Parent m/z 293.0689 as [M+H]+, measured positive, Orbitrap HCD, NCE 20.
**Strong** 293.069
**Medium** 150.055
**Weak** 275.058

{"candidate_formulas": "C7H12F4N4O2S (-0.3 ppm), C14H13ClN2O3 (+0.5 ppm), C9H16ClF3N2OS (-2.6 ppm), C10H17ClF3O2P (+3.2 ppm), C9H13ClF4N2O2 (+5.0 ppm); 29 CHNOPSFCl formulas within 5 ppm", "formula": "C14H13ClN2O3", "fragments": "150.055 C8H8NO2+", "rdbe": "9", "smiles": "CCc1cc(C(=O)Nc2ccc(Cl)cc2O)cc(=O)[nH]1"}
